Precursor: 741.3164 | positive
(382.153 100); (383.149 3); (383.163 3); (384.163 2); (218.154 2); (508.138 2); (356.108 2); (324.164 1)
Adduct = [2M+Na]+
Formula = C22H21N3O2
Precursor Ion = C44H42N6NaO4+
Groups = amide, benzene ring, pyrimidine
Name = 6-[2-(2-phenylethyl)benzoyl]-3H,4H,5H,6H,7H,8H-pyrido[4,3-d]pyrimidin-4-one
Smiles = O=C(c1ccccc1CCc1ccccc1)N1CCc2nc[nH]c(=O)c2C1
Instrument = Bruker timsTOF Pro 2
Collision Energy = 40 eV
Ccs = 257.2
